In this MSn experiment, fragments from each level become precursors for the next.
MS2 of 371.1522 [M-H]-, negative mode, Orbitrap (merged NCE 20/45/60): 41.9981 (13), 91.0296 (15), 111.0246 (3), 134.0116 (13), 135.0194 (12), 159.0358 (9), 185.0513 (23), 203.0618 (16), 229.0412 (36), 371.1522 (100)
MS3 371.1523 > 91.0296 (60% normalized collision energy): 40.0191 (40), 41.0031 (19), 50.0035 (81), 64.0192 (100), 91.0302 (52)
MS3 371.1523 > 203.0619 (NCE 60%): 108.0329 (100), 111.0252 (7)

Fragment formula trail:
C19H20FN4O3- -(C14H17FN2O3)-> C5H3N2-
So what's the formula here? C19H21FN4O3. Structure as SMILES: O=C(Nc1ccc(Oc2ccc(F)cc2)nc1)N1CCN2CCOCC2C1.
